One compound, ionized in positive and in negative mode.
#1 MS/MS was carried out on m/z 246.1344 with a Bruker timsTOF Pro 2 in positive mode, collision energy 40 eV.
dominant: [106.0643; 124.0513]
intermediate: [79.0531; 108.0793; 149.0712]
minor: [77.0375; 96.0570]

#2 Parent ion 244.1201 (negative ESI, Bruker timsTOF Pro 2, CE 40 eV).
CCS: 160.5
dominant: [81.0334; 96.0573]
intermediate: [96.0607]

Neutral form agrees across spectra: 245.1271 from 246.1344 as [M+H]+, 245.1274 from 244.1201 as [M-H]-.
{"formula": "C12H15N5O", "fragments": "from the [M+H]+ precursor, 149.0712 C8H9N2O+; 124.0513 C5H6N3O+; 108.0793 C7H10N+; 106.0643 C7H8N+; 77.0375 C6H5+", "smiles": "Cc1cccnc1CNC(=O)Nc1ccnn1C"}
